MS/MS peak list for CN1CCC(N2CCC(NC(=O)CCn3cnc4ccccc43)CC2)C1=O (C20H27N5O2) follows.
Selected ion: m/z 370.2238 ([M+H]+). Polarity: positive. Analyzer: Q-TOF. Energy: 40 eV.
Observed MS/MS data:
strong (>30%): 110.0967 [C7H12N+] 127.0871 [C6H11N2O+] 181.1339 [C10H17N2O+] 299.1872 [C17H23N4O+]
medium (5-30%): 99.0918 [C5H11N2+] 173.0716 [C10H9N2O+] 179.1184 [C10H15N2O+] 370.2241 [C20H28N5O2+]
